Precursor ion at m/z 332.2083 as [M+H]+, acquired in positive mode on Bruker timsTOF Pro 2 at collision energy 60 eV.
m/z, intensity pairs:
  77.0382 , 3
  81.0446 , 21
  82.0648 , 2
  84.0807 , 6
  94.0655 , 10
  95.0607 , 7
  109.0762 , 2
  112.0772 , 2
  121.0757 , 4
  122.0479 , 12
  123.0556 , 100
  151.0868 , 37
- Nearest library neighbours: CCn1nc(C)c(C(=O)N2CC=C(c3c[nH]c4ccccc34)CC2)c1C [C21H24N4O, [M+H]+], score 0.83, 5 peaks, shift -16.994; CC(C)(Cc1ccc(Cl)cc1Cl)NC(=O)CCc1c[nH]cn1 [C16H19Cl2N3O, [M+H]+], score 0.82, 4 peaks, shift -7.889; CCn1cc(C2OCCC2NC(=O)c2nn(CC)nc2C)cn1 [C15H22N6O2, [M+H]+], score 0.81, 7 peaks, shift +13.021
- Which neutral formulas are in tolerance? C17H25N5O2 (+0.6 ppm), C14H26FN5O3 (-2.9 ppm), C11H27F2N5O4 (-6.3 ppm), C14H29N5O2S (-9.6 ppm); 16 CHNOPSFCl formulas within 10 ppm
- Which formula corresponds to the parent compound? C17H25N5O2
- What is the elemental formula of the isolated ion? C17H26N5O2+
- Which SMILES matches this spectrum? CCn1nc(C)c(C(=O)NCC2CCCOC2c2cn[nH]c2)c1C
- State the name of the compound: 1-ethyl-3,5-dimethyl-N-{[(2R,3S)-2-(1H-pyrazol-4-yl)oxan-3-yl]methyl}-1H-pyrazole-4-carboxamide
